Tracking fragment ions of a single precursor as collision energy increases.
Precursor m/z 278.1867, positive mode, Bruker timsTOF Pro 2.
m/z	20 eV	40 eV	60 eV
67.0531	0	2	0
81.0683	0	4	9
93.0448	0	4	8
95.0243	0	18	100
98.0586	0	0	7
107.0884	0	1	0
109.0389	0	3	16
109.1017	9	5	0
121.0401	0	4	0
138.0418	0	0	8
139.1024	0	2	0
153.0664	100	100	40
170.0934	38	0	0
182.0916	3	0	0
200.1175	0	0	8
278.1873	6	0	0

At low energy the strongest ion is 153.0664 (C7H9N2O2+), but at high energy 95.0243 (C4H3N2O+) outgrows it.
What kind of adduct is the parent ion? [M+H-H2O]+
What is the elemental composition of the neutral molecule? C15H25N3O3
Proposed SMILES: COCCn1ccc(C(=O)NCC2(O)CCCCCC2)n1
Q: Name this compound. N-[(1-hydroxycycloheptyl)methyl]-1-(2-methoxyethyl)-1H-pyrazole-3-carboxamide
